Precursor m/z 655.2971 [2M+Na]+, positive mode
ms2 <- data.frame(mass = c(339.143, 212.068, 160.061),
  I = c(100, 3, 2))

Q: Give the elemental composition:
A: C16H20N4O3
Q: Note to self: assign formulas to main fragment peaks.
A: 339.143 C16H20N4NaO3+
Q: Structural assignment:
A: COc1ccccc1Cn1cc(C(=O)N2CCC(OC)C2)nn1
Q: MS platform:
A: Bruker timsTOF Pro 2
Q: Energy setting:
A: stepped 20/40/60 eV
Q: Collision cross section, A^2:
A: 273.7
